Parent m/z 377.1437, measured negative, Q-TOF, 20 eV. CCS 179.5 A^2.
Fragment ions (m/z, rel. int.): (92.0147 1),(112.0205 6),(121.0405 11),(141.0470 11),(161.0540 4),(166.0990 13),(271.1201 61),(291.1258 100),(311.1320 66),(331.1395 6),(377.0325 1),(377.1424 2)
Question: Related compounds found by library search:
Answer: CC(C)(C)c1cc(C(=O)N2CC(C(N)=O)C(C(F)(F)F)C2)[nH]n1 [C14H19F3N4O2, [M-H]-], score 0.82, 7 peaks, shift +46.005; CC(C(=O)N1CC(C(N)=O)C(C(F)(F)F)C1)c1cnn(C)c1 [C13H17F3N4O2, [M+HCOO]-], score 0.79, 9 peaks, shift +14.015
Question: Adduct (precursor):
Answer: [M+HCOO]-
Question: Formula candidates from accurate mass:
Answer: C14H19F3N4O2 (-1.5 ppm), C9H25FN6O2S2 (-2.9 ppm), C12H24F3N2O3P (-6.5 ppm); 51 CHNOPSFCl formulas within 10 ppm
Question: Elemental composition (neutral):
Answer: C14H19F3N4O2
Question: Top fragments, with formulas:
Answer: 311.1320 C14H17F2N4O2-, 291.1258 C14H16FN4O2-, 271.1201 C14H15N4O2-, 166.0990 C8H12N3O-, 121.0405 C6H5N2O-
Question: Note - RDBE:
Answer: 6
Question: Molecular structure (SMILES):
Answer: CC(C)n1ccc(CC(=O)N2CC(C(N)=O)C(C(F)(F)F)C2)n1
